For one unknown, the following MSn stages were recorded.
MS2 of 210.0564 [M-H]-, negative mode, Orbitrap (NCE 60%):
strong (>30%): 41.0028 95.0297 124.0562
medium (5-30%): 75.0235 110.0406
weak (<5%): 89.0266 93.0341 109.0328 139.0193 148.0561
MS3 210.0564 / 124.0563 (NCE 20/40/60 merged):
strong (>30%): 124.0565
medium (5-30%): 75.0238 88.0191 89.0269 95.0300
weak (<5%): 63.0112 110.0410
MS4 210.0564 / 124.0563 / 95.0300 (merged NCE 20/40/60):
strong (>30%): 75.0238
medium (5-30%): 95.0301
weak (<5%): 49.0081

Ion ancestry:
C10H9FNO3-, minus C3H2O3 gives C7H7FN-, minus CH3N gives C6H4F-
1. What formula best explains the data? C10H10FNO3
2. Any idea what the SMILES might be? CC(=O)N(C)c1c(F)cccc1C(=O)O
